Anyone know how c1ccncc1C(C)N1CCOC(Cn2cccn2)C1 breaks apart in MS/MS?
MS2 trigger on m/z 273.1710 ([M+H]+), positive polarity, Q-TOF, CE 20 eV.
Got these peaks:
strong (>30%): 106.066 168.114 273.172
medium (5-30%): 108.082
weak (<5%): 98.061 100.077
